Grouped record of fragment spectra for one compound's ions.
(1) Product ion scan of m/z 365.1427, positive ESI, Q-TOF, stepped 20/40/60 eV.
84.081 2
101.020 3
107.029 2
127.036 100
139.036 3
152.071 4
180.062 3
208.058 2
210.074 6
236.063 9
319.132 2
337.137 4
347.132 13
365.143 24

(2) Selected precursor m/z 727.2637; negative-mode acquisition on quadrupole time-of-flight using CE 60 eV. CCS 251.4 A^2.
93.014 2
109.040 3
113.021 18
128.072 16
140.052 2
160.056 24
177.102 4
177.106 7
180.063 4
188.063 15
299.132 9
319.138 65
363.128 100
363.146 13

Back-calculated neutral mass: 364.1354 from 365.1427 as [M+H]+; 364.1355 from 727.2637 as [2M-H]-.
Q: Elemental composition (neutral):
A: C17H18F2N4O3
Q: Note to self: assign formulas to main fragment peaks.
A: from the [M+H]+ precursor, 347.132 C17H17F2N4O2+, 236.063 C11H8F2N3O+, 127.036 C7H5F2+
Q: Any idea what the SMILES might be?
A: Cc1c(C(=O)N2CCCC(C(=O)O)C2)nnn1Cc1ccc(F)cc1F
